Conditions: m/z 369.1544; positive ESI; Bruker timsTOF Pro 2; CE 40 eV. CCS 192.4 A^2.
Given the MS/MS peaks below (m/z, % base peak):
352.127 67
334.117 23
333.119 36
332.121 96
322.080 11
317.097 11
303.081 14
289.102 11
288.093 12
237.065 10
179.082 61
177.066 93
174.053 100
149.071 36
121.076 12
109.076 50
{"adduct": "[M+H]+", "formula": "C17H19F3N4O2", "smiles": "[nH]1nc(CC)c(CC)c(C(=O)Nc2cc(CN)cc(C(F)(F)F)c2)c1=O"}
